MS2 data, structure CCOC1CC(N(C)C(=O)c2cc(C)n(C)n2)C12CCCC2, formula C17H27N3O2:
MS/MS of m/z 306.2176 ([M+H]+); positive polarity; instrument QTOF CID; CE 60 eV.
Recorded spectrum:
(77.0387,0.27) = C6H5+
(79.0543,0.47) = C6H7+
(81.0700,0.08) = C6H9+
(91.0544,0.17) = C7H7+
(105.0697,0.04) = C8H9+
(107.0853,0.02) = C8H11+
(123.0556,1.00) = C6H7N2O+
